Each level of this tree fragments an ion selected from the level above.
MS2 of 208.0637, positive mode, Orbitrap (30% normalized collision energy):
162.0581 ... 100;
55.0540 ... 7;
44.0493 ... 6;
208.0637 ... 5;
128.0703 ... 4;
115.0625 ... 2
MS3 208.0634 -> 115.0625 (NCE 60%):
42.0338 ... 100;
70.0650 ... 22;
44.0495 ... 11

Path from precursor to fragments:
C7H14NO4S+ -(C2H5O2S)-> C5H9NO2+
adduct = [M+H]+
formula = C7H13NO4S
smiles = CN(CC(=O)O)C1CCS(=O)(=O)C1
